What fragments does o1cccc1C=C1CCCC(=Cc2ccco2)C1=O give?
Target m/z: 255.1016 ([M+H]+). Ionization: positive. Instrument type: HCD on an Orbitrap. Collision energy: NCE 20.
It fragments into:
<peaks>
<pt mz="81.033" intensity="4" annotation="C5H5O+"/>
<pt mz="107.049" intensity="3" annotation="C7H7O+"/>
<pt mz="135.044" intensity="3" annotation="C8H7O2+"/>
<pt mz="199.112" intensity="3" annotation="C14H15O+"/>
<pt mz="226.099" intensity="20" annotation="C15H14O2+"/>
<pt mz="227.107" intensity="15" annotation="C15H15O2+"/>
<pt mz="255.102" intensity="100" annotation="C16H15O3+"/>
</peaks>
